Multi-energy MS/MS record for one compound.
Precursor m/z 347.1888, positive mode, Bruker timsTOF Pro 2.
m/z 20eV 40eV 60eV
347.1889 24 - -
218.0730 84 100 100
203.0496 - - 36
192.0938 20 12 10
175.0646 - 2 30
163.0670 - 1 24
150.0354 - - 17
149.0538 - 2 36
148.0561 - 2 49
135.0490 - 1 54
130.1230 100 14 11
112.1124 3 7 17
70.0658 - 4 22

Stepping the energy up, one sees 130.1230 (C7H16NO+) lose its lead to 218.0730 (C11H9FN3O+).
Q: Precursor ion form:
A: [M+H]+
Q: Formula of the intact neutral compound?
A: C18H23FN4O2
Q: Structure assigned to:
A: N-[5-(4-fluorophenyl)-1-methyl-1H-pyrazol-3-yl]-2-(2-hydroxypropyl)pyrrolidine-1-carboxamide
Q: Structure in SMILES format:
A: CC(O)CC1CCCN1C(=O)Nc1cc(-c2ccc(F)cc2)n(C)n1
